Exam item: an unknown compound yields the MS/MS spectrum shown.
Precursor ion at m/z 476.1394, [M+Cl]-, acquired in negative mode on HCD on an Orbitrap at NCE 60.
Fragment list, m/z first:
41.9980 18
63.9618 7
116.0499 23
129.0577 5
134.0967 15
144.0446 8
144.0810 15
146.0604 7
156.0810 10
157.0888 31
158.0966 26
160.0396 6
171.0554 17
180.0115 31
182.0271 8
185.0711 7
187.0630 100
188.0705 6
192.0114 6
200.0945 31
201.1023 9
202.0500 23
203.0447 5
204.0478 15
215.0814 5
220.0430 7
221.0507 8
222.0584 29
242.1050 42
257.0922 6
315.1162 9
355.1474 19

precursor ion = C23H27ClN3O4S-
diagnostic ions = 41.9980 = cyanate
formula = C23H27N3O4S
groups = amide; aniline nitrogen; sulfonamide; benzene ring
smiles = CCc1noc(NC(C)=O)c1-c1ccc(C)c(S(=O)(=O)Nc2c(C)cc(C)cc2C)c1
name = N-(3-ETHYL-4-{4-METHYL-3-[(2,4,6-TRIMETHYLPHENYL)SULFAMOYL]PHENYL}-1,2-OXAZOL-5-YL)ACETAMIDE
